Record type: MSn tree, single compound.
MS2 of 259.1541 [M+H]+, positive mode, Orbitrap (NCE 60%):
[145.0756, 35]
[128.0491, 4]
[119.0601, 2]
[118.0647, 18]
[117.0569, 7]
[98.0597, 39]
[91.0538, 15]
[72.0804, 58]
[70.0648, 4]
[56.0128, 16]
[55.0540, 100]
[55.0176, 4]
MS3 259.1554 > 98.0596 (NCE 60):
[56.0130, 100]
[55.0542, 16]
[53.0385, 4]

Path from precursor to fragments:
C14H19N4O+ -(C9H11N3)-> C5H8NO+
Formula	C14H18N4O
Smiles	O=C(NCCc1ccc2cn[nH]c2c1)N1CCCC1
